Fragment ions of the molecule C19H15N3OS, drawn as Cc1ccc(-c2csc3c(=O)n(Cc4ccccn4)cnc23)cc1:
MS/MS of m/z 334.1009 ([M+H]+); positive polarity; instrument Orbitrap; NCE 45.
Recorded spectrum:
334.1005 283
306.1058 27
291.0951 74
242.0505 42
227.0636 35
226.0323 29
200.0525 34
135.0550 26
110.0598 999
92.0492 230
80.0492 45
65.0384 89
